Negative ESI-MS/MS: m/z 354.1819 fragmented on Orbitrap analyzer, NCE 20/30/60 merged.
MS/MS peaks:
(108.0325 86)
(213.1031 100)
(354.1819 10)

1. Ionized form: [M-H]-
2. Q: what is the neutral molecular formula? C20H25N3O3
3. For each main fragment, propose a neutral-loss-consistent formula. 213.1031 C13H13N2O-; 108.0325 C5H4N2O-
4. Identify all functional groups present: urea; benzene ring; pyridine
5. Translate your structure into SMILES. Cc1cccc(Oc2ccc(NC(=O)NC3(C)CCOCC3)cn2)c1C
